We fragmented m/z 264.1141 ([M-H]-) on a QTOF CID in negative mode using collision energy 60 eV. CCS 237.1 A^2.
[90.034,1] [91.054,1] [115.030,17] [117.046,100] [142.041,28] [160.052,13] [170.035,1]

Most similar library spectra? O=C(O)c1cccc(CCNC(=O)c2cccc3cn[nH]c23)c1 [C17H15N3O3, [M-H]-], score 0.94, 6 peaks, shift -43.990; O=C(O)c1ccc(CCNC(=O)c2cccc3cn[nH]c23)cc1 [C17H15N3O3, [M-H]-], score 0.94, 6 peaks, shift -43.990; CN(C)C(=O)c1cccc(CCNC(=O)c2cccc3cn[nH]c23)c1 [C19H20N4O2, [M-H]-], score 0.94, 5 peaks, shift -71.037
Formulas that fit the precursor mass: C8H16F5N3O (+0.1 ppm), C16H15N3O (-0.5 ppm), C8H19N5O3S (+1.9 ppm), C11H15F4N3 (+4.4 ppm); 12 CHNOPSFCl formulas within 10 ppm
Best-fit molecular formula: C16H15N3O
Formula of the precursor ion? C16H14N3O-
Which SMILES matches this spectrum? O=c1[nH]c(NCCc2ccccc2)nc2ccccc12
